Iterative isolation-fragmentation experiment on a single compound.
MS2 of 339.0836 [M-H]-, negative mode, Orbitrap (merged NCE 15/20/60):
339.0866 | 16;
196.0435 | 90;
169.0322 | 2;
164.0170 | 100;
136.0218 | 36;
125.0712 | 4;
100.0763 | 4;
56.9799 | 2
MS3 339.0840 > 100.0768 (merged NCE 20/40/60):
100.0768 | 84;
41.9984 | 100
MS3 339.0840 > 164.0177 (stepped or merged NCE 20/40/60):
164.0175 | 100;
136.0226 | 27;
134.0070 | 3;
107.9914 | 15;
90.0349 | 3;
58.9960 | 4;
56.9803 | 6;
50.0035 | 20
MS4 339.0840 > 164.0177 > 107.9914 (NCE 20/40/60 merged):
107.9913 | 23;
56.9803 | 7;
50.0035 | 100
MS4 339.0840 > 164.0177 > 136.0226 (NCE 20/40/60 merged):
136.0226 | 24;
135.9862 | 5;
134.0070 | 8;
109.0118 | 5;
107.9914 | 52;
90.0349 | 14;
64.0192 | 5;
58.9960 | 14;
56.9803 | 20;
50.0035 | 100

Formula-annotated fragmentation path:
C15H19N2O3S2- -(C10H9NO2S2)-> C5H10NO-
C15H19N2O3S2- -(C7H13NO2S)-> C8H6NOS- -(C3H4O)-> C5H2NS-
C15H19N2O3S2- -(C7H13NO2S)-> C8H6NOS- -(CO)-> C7H6NS-
{"formula": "C15H20N2O3S2", "smiles": "COC(=O)c1c(NC(=S)NC(=O)C(C)(C)C)sc2c1CCC2"}
